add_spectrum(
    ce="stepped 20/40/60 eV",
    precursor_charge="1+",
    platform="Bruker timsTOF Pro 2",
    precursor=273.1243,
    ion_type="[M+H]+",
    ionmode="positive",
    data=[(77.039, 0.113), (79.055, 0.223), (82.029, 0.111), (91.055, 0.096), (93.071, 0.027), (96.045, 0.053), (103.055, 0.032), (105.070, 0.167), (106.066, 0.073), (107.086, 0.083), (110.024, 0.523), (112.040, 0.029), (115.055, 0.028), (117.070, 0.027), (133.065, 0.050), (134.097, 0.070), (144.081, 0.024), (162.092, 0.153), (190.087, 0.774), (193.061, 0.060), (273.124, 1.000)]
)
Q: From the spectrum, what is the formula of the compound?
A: C15H16N2O3
Q: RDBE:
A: 9
Q: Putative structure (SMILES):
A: C12C=CC(CC1)C1C(=O)N(Cc3cc(C)on3)C(=O)C21
Q: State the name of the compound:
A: 4-[(5-methyl-1,2-oxazol-3-yl)methyl]-4-azatricyclo[5.2.2.0,2,6]undec-8-ene-3,5-dione
